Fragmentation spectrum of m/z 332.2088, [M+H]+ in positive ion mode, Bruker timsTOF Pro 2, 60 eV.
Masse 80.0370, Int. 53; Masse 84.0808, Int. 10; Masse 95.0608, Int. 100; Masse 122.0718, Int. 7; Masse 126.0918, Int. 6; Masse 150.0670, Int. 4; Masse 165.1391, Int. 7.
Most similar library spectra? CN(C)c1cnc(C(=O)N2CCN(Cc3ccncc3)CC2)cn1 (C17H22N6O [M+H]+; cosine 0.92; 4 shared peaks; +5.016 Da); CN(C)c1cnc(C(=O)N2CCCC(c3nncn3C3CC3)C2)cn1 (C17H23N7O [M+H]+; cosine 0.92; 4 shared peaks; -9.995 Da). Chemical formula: C17H25N5O2. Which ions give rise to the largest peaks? 165.1391 C10H17N2+, 126.0918 C7H12NO+, 122.0718 C6H8N3+, 84.0808 C5H10N+, 80.0370 C4H4N2+. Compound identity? N-cyclopropyl-N-({1-[5-(dimethylamino)pyrazine-2-carbonyl]pyrrolidin-2-yl}methyl)acetamide. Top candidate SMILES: CC(=O)N(CC1CCCN1C(=O)c1cnc(N(C)C)cn1)C1CC1.
